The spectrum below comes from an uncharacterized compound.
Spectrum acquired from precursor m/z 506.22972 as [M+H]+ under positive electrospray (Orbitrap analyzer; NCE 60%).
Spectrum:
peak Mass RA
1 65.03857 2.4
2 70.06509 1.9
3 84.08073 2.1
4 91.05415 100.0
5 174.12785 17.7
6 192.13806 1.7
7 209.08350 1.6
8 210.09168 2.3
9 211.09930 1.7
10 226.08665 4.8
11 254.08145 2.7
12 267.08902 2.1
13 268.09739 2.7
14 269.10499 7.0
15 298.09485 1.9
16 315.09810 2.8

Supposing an [M+H]+ ion, M works out to 506.22972 - 1.0073 = 505.2224 Da.
Accurate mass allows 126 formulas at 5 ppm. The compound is C28H31N3O6 (+2.3 ppm, 15 rings plus double bonds).
My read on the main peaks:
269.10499 C16H15NO3+, loss of C12H17N2O3
226.08665 C14H12NO2+, loss of C14H20N2O4
174.12785 C12H16N+, loss of C16H16N2O6
91.05415 C7H7+, loss of C21H25N3O6; benzyl/tropylium
Substructures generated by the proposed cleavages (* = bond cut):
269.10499 *C(=O)C1=C(C)NC(C)=C(C(=O)OC)C1c1cccc(*)c1
174.12785 *C1CCCN(Cc2ccccc2)C1
91.05415 *Cc1ccccc1
Final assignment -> Benidipine, C28H31N3O6, COC(=O)C1=C(C)NC(C)=C(C(=O)OC2CCCN(Cc3ccccc3)C2)C1c1cccc([N+](=O)[O-])c1
Likely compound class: Piperidines / Benzylpiperidines
